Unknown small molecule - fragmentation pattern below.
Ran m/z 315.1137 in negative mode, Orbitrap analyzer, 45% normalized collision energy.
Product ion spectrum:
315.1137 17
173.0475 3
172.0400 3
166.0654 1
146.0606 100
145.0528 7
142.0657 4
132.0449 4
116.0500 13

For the [M-H]- case the neutral comes to 315.1137 + 1.0073 = 316.1210 Da.
Note: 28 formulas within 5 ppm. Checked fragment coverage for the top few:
C10H14F2N8O2 +0.6 ppm, 100%
C20H16N2O2 -0.6 ppm, 100%
C11H18FN6O2P -1.0 ppm, 100%
C17H17FN2O3 -4.3 ppm, 100%
Tied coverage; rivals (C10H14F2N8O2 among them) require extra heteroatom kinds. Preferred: C20H16N2O2, -0.6 ppm, RDBE 14.
With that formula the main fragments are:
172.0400 C10H6NO2-, loss of C10H9N
146.0606 C9H8NO-, loss of C11H7NO
145.0528 C9H7NO-, loss of C11H8NO
142.0657 C10H8N-, loss of C10H7NO2
132.0449 C8H6NO-, loss of C12H9NO
116.0500 C8H6N-, loss of C12H9NO2
The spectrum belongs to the C20H16N2O2 compound Cc1ccc2onc(CC(=O)Nc3ccc4ccccc4c3)c2c1.
